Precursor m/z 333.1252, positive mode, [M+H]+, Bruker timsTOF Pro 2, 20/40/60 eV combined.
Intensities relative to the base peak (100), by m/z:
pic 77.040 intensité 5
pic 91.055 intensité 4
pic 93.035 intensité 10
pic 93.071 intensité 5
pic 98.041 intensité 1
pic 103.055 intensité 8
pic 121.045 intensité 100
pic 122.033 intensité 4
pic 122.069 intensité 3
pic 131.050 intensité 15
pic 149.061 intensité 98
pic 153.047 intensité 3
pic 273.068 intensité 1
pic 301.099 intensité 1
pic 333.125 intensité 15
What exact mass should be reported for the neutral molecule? 332.1172
Annotated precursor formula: C17H18FN2O4+
Major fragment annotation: 153.047 C7H6FN2O+
m/z 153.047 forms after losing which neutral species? C10H12O3
Write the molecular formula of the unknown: C17H17FN2O4
Groups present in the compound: amide, methoxy, carbamate, benzene ring, aryl fluoride
Candidate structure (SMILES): CCOc1ccccc1C(=O)Nc1ccc(F)c(NC(=O)OC)c1
